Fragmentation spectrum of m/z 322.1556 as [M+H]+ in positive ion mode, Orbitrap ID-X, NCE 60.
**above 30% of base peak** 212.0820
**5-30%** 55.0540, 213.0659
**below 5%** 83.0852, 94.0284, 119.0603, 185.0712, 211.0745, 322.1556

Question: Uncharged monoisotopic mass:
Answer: 321.1477
Question: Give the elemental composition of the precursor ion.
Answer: C19H20N3O2+
Question: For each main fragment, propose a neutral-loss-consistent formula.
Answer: 212.0820 C12H10N3O+, 83.0852 C6H11+, 55.0540 C4H7+
Question: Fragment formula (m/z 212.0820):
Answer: C12H10N3O+
Question: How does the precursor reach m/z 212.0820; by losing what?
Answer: C7H10O
Question: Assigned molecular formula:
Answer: C19H19N3O2
Question: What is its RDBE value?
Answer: 12
Question: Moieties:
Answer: amide; benzene ring; pyridine
Question: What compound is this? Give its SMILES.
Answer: O=C(Nc1ccc(-c2nc3ncccc3o2)cc1)C1CCCCC1
